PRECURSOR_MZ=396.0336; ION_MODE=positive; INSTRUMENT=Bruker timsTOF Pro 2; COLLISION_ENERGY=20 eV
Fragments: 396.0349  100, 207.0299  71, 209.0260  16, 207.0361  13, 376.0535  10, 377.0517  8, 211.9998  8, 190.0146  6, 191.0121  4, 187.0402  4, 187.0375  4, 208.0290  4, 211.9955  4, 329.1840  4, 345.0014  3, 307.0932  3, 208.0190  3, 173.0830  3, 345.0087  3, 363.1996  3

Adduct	[M+Na]+
Neutral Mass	373.0441
Precursor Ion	C15H11ClF3N3NaO3+
Fragments	207.0299 C8H9ClN2NaO+
Formula	C15H11ClF3N3O3
Rdbe	10
Groups	amide, benzene ring, pyridine, trifluoromethyl, aryl chloride
Smiles	CNC(=O)c1cc(NC(=O)c2ccc(C(F)(F)F)[nH]c2=O)ccc1Cl
